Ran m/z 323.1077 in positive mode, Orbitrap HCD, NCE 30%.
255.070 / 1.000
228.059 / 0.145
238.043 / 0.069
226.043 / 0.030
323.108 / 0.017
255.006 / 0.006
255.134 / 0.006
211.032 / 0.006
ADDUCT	[M+H]+
FORMULA	C16H14N6S
PRECURSOR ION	C16H15N6S+
FRAGMENTS	255.070 C13H11N4S+; 238.043 C13H8N3S+
GROUPS	pyridine, thiophene, pyrazole, pyrimidine
SMILES	c1cnc2ncnc(NCC(c3ccsc3)n3cccn3)c2c1
